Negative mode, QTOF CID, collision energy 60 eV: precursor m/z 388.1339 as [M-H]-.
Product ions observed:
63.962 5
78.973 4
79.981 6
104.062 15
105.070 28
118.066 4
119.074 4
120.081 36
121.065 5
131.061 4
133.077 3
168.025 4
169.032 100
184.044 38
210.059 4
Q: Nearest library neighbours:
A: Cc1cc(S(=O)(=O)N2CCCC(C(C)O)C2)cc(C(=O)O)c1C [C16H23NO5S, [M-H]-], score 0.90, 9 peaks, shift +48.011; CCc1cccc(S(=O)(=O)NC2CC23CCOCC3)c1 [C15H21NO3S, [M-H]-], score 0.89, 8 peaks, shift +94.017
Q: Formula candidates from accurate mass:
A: C19H23N3O4S (+0.6 ppm), C22H20ClN5 (+1.2 ppm), C11H19F4N7O4 (-5.9 ppm), C19H24ClN5S (-7.5 ppm); 111 CHNOPSFCl formulas within 10 ppm
Q: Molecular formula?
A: C19H23N3O4S
Q: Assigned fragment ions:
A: 184.044 C8H10NO2S-, 169.032 C8H9O2S-, 118.066 C8H8N-, 105.070 C8H9-, 104.062 C8H8-, 79.981 H2NO2S-, 78.973 HNO2S-, 63.962 O2S-
Q: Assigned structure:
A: Cc1ccc(S(=O)(=O)N2CCN(Cc3ncccc3C(=O)O)CC2)cc1C
